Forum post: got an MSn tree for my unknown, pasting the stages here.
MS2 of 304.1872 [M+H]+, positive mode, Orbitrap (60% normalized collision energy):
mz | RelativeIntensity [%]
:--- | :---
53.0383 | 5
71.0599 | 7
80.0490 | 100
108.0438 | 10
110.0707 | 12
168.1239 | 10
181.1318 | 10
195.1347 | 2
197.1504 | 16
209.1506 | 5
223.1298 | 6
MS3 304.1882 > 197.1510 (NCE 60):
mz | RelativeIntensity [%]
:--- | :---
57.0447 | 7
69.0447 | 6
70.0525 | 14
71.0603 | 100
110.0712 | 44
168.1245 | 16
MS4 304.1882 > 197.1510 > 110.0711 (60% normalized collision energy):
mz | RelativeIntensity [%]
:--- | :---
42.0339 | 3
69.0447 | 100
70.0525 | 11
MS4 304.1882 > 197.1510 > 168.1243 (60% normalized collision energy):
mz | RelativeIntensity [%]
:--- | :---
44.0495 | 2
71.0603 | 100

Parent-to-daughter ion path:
C14H22N7O+ -(C6H5NO)-> C8H17N6+ -(CH3N)-> C7H14N5+
Formula: C14H21N7O
Smiles: CN(C)c1nc(CNC(=O)Cn2cccc2)nc(N(C)C)n1
